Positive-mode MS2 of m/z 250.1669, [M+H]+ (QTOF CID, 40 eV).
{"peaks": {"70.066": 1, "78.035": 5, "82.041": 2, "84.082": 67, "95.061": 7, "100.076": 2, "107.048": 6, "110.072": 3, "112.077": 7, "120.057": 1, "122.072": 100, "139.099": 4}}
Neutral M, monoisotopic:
249.1590
Deduce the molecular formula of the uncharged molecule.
C12H19N5O
Ion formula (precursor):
C12H20N5O+
Can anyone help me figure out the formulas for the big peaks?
139.099 C6H11N4+; 122.072 C6H8N3+; 84.082 C5H10N+
Propose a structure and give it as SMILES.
CN(C)CC1CCN(c2ccc(C(N)=O)nn2)C1
Putative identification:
6-{3-[(dimethylamino)methyl]pyrrolidin-1-yl}pyridazine-3-carboxamide
